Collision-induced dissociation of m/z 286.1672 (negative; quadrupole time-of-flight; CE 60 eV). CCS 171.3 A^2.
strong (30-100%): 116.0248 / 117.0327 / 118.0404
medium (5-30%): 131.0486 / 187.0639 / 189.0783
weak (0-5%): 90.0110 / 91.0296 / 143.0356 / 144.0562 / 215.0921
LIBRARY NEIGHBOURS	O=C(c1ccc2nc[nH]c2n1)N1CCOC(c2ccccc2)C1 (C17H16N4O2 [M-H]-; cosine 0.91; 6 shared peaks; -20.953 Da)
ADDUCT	[M-H]-
FORMULA	C15H21N5O
FRAGMENTS	215.0921 C11H11N4O-; 189.0783 C9H9N4O-; 187.0639 C9H7N4O-; 143.0356 C7H3N4-; 118.0404 C6H4N3-; 116.0248 C6H2N3-
GROUPS	amide, tertiary amine, pyridine, pyrrolidine, imidazole
SMILES	CCN(C(=O)c1cncc2nc[nH]c12)C1CCN(CC)C1
